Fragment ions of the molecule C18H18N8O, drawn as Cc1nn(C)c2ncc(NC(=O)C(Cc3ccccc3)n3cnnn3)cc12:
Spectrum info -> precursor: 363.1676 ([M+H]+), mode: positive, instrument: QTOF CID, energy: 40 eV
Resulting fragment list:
ions = {161.083: 1000, 188.094: 818, 134.072: 366, 120.081: 331, 105.070: 259, 202.086: 214, 128.050: 200, 163.099: 165}
